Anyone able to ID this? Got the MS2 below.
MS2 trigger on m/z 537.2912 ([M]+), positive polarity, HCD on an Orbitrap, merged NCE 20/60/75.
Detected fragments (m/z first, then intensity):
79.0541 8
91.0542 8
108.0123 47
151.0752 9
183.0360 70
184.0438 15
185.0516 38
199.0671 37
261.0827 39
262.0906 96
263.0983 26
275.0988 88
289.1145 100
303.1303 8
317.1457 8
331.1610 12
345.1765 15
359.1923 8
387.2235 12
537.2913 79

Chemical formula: C36H42O2P+
Predicted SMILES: CC1=C(C)C(=O)C(CCCCCCCCCC[P+](c2ccccc2)(c2ccccc2)c2ccccc2)=CC1=O
Identify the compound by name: SKQ-1 ion
